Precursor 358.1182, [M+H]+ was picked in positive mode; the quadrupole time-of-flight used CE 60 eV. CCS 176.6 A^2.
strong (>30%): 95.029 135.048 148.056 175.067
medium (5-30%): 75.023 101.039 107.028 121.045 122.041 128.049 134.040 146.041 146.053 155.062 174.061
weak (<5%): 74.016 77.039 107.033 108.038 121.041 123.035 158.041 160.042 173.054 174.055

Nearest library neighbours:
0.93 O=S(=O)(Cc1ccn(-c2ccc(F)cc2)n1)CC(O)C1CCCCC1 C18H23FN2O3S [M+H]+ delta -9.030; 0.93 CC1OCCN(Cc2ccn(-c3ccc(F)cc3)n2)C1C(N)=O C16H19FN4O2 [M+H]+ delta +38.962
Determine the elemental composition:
C16H15F4N3O2
Which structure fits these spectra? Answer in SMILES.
O=C(O)C1CN(Cc2ccn(-c3ccc(F)cc3)n2)CC1C(F)(F)F
